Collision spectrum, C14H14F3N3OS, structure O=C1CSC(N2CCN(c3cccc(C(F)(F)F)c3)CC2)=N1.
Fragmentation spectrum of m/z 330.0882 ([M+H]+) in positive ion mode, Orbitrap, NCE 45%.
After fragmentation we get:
88.021 9
115.032 35 C4H7N2S+
140.016 12 C6H6NOS+
143.027 100 C5H7N2OS+
169.043 24 C7H9N2OS+
172.037 15 C8H5F3N+
174.037 32
188.068 95 C9H9F3N+
214.084 10 C11H11F3N+
232.108 22
290.076 41 C14H13FN3OS+
330.089 31 C14H15F3N3OS+
